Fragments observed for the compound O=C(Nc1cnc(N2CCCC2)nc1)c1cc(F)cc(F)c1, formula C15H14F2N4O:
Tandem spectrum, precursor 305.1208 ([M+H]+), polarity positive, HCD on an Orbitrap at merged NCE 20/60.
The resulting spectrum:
> (305.1209,100) <C15H15F2N4O+>
> (263.0740,28) <C12H9F2N4O+>
> (141.0146,23) <C7H3F2O+>
> (124.0504,13) <C5H6N3O+>
> (303.1057,7)
> (55.0541,3) <C4H7+>
> (96.0555,3) <C4H6N3+>
> (123.0664,2) <C5H7N4+>
